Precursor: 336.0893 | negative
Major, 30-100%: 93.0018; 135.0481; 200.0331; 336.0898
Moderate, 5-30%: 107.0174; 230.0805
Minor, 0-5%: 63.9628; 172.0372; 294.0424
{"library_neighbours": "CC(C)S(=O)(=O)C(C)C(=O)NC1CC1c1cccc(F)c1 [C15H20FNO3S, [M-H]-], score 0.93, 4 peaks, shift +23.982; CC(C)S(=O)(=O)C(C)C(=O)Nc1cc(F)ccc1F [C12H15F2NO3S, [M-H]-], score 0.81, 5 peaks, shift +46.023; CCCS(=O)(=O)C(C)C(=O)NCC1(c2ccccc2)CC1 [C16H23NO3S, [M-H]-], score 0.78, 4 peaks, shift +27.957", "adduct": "[M-H]-", "neutral_mass": "337.0959", "formula": "C14H18F3NO3S", "rdbe": "5", "groups": "amide; sulfone; benzene ring; trifluoromethyl", "smiles": "CC(C)S(=O)(=O)C(C)C(=O)NCc1ccc(C(F)(F)F)cc1", "name": "2-(propane-2-sulfonyl)-N-{[4-(trifluoromethyl)phenyl]methyl}propanamide", "instrument": "Bruker timsTOF Pro 2", "collision_energy": "20 eV", "ccs": "173.5"}
